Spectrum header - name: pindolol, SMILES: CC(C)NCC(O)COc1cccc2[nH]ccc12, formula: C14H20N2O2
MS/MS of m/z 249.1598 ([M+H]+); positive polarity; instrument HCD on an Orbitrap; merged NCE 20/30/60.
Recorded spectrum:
HIGH: [116.1069 [C6H14NO+]; 249.1599 [C14H21N2O2+]]
MID: [56.0494 [C3H6N+]; 58.0651 [C3H8N+]; 72.0807 [C4H10N+]; 74.0599 [C3H8NO+]; 98.0963 [C6H12N+]; 118.0650 [C8H8N+]; 134.0600 [C8H8NO+]; 144.0808 [C10H10N+]; 146.0600 [C9H8NO+]; 172.0757 [C11H10NO+]]
LOW: [86.0963 [C5H12N+]; 106.0649 [C7H8N+]; 117.0697]
